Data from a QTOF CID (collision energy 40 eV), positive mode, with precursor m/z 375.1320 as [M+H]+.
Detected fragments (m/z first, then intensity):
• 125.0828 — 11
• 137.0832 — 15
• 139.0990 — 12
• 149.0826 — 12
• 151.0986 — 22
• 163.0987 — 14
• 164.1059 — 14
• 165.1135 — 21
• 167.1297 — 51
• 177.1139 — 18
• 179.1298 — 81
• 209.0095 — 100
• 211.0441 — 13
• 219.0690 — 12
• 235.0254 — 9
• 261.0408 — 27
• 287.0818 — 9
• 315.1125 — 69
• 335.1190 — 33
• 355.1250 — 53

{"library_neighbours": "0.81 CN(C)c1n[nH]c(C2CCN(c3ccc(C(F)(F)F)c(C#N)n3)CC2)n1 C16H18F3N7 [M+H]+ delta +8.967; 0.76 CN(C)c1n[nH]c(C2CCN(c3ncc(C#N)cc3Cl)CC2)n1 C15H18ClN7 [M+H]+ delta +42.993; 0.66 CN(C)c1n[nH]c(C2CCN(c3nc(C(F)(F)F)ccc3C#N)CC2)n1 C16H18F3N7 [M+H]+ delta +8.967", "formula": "C15H18ClF3N6", "precursor_ion": "C15H19ClF3N6+", "fragments": "355.1250 C15H18ClF2N6+; 315.1125 C15H16ClN6+; 209.0095 C7H5ClF3N2+; 179.1298 C9H15N4+; 167.1297 C8H15N4+", "smiles": "CN(C)c1n[nH]c(C2CCN(c3ncc(C(F)(F)F)cc3Cl)CC2)n1"}
